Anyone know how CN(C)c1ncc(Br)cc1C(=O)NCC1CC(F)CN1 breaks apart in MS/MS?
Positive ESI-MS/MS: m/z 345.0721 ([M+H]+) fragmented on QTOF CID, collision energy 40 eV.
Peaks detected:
Major (30-100%): 226.9818 [C8H8BrN2O+] | Moderate (5-30%): 198.9871 [C7H8BrN2+] | Minor (0-5%): 199.9714 171.9767 169.9603 [C6H5BrN+] 157.9605 [C5H5BrN+] 155.9452 119.0608 [C7H7N2+] 102.0718 [C5H9FN+]
